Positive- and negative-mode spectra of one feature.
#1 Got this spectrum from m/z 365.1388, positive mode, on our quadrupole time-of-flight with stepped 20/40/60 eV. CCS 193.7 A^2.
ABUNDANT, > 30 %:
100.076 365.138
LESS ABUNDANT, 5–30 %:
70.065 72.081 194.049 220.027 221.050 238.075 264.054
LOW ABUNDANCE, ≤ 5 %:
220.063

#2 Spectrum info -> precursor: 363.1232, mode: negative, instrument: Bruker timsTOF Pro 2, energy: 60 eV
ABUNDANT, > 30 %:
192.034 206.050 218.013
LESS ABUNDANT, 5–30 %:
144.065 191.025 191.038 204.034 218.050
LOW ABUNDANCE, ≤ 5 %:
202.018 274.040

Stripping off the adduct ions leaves 364.1315 from 365.1388 as [M+H]+; 364.1305 from 363.1232 as [M-H]-.
{"formula": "C17H21ClN4O3", "fragments": "from the [M+H]+ precursor, 238.075 C11H13ClN3O+, 220.027 C10H7ClN3O+, 194.049 C9H9ClN3+, 100.076 C5H10NO+, 70.065 C4H8N+", "smiles": "CN1CCOC(C(=O)Nc2cc(-c3ccc(Cl)cc3)nn2CCO)C1"}
